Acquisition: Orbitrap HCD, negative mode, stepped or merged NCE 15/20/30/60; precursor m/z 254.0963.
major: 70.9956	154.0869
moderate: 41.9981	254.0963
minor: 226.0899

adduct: [M-H]-
neutral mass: 255.1041
candidate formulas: C6H18ClN7S (+1.1 ppm), C11H17N3O2S (-2.2 ppm), C12H18NO3P (+4.5 ppm), C19H13N (-4.8 ppm); 10 CHNOPSFCl formulas within 5 ppm
formula: C11H17N3O2S
fragments: 154.0869 C8H12NO2-, 41.9981 CNO-
groups: amide; alcohol
smiles: C1CCCCC1(O)CNC(=O)c1snnc1C
